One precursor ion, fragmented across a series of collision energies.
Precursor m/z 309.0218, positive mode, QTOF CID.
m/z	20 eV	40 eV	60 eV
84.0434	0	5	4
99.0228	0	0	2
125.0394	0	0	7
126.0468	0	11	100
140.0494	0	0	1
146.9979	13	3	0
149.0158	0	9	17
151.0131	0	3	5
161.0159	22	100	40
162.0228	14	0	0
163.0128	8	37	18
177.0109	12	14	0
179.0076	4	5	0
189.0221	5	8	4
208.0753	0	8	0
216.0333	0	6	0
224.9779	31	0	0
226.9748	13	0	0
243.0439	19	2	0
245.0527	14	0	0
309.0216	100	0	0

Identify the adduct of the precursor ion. [M+H]+
Proposed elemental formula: C12H9ClN4O2S
Putative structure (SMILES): O=S(=O)(Nc1nnc[nH]1)c1ccc(Cl)c2ccccc12
